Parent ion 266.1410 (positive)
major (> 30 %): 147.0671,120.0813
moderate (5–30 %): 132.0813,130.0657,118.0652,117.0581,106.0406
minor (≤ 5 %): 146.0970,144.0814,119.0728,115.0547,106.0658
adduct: [M+H]+
formula: C15H15N5
groups: nitrile; pyridine; piperidine
name: 6-[3-(pyridin-4-yl)piperidin-1-yl]pyrazine-2-carbonitrile
smiles: N#Cc1cncc(N2CCCC(c3ccncc3)C2)n1
instrument: Bruker timsTOF Pro 2
collision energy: 40 eV
